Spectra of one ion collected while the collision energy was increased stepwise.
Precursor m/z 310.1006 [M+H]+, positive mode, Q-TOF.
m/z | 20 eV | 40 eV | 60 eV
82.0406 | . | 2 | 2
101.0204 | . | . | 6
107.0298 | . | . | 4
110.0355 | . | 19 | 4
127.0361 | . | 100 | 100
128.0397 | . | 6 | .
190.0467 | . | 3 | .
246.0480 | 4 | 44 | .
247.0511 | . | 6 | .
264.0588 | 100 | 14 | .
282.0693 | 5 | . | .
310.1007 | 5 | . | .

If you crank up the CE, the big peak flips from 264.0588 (C12H8F2N3O2+) to 127.0361 (C7H5F2+).
For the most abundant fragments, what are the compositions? 264.0588 C12H8F2N3O2+; 246.0480 C12H6F2N3O+; 127.0361 C7H5F2+. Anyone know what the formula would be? C14H13F2N3O3. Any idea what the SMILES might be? CCOC(=O)c1cc(NC(=O)Cc2cccc(F)c2F)[nH]n1.
